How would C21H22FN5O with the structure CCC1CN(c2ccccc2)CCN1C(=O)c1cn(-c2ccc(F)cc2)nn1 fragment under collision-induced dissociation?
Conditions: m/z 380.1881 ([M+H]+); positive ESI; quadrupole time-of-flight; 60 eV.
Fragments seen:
77.040(10) 95.030(30)(C6H4F+) 104.050(21) 106.066(10) 109.046(34)(C7H6F+) 122.041(28) 124.057(15) 132.082(14) 134.041(24) 135.049(17) 136.059(20) 146.041(15) 148.057(12) 160.101(16) 162.036(22) 164.052(100)
